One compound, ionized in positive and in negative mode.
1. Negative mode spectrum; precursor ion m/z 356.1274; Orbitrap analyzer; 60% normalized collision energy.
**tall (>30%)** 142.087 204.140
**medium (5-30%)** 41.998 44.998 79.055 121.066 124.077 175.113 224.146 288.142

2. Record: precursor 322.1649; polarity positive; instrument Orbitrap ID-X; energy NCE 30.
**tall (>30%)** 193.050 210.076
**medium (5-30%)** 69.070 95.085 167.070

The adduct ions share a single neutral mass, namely 321.1580 from 356.1274 as [M+Cl]-; 321.1576 from 322.1649 as [M+H]+.
Question: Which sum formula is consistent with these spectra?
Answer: C17H23NO5
Question: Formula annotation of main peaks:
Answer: from the [M+Cl]- precursor, 204.140 C13H18NO-, 142.087 C7H12NO2-, 124.077 C7H10NO-, 121.066 C8H9O-, 41.998 CNO-
Question: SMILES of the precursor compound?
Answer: COc1cc(C(=O)NC2CCOC(C)(C)C2)cc2c1OCCO2
